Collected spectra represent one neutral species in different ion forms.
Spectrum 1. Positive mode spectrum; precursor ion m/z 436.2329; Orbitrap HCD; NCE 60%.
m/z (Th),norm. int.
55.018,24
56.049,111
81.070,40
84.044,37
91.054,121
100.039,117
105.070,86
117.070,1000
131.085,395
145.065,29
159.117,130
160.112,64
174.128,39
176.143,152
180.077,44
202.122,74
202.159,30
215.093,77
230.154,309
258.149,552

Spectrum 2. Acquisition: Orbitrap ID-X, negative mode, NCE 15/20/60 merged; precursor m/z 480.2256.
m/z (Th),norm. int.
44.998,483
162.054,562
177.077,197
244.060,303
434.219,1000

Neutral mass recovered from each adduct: 435.2256 from 436.2329 as [M+H]+; 435.2274 from 480.2256 as [M+HCOO]-.
Best-fit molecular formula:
C24H29N5O3
Note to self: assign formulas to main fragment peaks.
from the [M+H]+ precursor, 258.149 C16H20NO2+, 230.154 C15H20NO+, 176.143 C12H18N+, 131.085 C10H11+, 117.070 C9H9+
Structure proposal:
Cn1c(=O)n(C)c2nc(NC(=O)CCC(=O)N3CCC(C)(c4ccccc4)CC3)ccc21
Compound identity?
N-{1,3-dimethyl-2-oxo-1H,2H,3H-imidazo[4,5-b]pyridin-5-yl}-4-(4-methyl-4-phenylpiperidin-1-yl)-4-oxobutanamide
